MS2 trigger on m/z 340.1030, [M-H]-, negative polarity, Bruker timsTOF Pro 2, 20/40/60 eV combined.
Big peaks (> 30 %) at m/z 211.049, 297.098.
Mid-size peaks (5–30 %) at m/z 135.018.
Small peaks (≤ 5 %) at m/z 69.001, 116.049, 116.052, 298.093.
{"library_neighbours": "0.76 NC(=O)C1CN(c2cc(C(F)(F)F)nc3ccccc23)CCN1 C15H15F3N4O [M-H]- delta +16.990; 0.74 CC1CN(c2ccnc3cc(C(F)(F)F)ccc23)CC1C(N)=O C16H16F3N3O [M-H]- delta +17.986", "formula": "C14H14F3N5O2", "rdbe": "9", "smiles": "NC(=O)NCC(=O)NCc1ccc(-n2ccc(C(F)(F)F)n2)cc1"}
